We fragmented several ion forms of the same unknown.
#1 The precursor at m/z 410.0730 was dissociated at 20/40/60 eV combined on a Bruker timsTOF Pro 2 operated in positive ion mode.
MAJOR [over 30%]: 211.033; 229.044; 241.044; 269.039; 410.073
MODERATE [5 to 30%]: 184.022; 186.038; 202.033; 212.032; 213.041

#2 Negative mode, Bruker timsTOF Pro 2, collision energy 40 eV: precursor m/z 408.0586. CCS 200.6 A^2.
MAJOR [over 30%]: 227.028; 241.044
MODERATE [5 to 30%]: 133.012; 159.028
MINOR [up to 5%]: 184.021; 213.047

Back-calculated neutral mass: 409.0657 from 410.0730 as [M+H]+, 409.0659 from 408.0586 as [M-H]-.
Q: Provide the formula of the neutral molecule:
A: C21H16ClN3O2S
Q: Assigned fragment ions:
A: from the [M+H]+ precursor, 269.039 C14H9N2O2S+; 241.044 C13H9N2OS+; 229.044 C12H9N2OS+; 211.033 C12H7N2S+
Q: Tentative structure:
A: Cc1ccc(Cl)cc1NC(=O)Cn1cnc2scc(-c3ccccc3)c2c1=O
